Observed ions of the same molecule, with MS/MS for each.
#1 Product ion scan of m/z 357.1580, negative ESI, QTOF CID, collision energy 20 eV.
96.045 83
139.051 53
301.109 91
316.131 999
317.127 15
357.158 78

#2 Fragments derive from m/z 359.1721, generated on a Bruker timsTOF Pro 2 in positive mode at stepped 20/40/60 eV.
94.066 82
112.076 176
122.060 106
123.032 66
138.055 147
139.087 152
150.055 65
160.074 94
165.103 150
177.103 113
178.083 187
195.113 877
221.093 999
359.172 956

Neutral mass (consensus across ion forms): 358.1653 from 357.1580 as [M-H]-, 358.1648 from 359.1721 as [M+H]+
Formula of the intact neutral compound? C18H22N4O4. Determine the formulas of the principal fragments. from the [M+H]+ precursor, 221.093 C11H13N2O3+, 195.113 C10H15N2O2+, 165.103 C9H13N2O+, 139.087 C7H11N2O+, 112.076 C6H10NO+. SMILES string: COc1ccc(C2OCCC2NC(=O)Nc2c(C)noc2C2CC2)cn1.
